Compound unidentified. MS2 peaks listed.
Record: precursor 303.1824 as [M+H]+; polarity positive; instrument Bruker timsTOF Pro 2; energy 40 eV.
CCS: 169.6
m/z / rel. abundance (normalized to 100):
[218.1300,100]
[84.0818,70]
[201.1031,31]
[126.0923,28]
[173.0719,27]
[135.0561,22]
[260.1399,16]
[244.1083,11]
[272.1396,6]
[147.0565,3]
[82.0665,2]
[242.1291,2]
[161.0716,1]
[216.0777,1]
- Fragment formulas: 218.1300 C12H16N3O+, 201.1031 C12H13N2O+, 84.0818 C5H10N+
- Which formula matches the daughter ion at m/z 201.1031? C12H13N2O+
- what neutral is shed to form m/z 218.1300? C4H7NO
- Any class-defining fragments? 84.0818 = tetrahydropyridinium (piperidine type)
- Give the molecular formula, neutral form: C16H22N4O2
- Structural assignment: CNCCC(=O)N1CCC(n2c(=O)[nH]c3ccccc32)CC1
- Name: 1-{1-[3-(methylamino)propanoyl]piperidin-4-yl}-2,3-dihydro-1H-1,3-benzodiazol-2-one
